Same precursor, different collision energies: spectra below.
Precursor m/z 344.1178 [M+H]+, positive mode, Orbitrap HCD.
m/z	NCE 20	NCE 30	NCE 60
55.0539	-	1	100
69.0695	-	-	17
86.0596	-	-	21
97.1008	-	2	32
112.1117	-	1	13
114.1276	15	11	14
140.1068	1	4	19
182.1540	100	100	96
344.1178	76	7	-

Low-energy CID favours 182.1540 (C11H20NO+), whereas high-energy CID favours 55.0539 (C4H7+).
- Formula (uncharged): C17H23Cl2NO2
- Can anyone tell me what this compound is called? 4-(2,4-dichlorophenoxy)-1-(3,5-dimethylpiperidin-1-yl)butan-1-one
- Please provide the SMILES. CC1CC(C)CN(C(=O)CCCOc2ccc(Cl)cc2Cl)C1
